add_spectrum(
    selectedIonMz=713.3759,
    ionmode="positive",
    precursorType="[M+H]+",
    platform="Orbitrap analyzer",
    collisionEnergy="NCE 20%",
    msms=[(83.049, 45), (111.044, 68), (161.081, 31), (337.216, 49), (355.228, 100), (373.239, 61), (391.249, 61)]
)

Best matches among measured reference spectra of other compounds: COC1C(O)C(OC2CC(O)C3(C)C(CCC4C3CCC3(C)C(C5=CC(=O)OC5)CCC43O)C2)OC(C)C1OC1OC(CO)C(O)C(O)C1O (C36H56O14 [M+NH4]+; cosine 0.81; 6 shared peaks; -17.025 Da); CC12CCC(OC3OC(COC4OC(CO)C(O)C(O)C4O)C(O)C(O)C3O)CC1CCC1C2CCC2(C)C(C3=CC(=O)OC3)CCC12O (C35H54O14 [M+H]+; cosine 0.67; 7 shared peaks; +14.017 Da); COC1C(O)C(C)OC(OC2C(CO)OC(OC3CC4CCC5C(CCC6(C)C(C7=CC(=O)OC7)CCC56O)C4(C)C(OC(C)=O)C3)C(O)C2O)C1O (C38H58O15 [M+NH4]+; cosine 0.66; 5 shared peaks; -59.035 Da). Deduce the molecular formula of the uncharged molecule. C36H56O14. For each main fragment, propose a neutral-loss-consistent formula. 391.249 C23H35O5+, 373.239 C23H33O4+, 355.228 C23H31O3+, 337.216 C23H29O2+, 111.044 C6H7O2+. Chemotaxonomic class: Steroids and steroid derivatives / Steroid lactones. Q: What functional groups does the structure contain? lactone, alcohol, methoxy, steroid-type tetracycle. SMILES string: C1(C)OC(OC2C(CO)OC(OC3CC(O)C4(C)C(CCC5C4CCC4(C)C(C6=CC(=O)OC6)CCC54O)C3)C(O)C2O)C(O)C(OC)C1O.
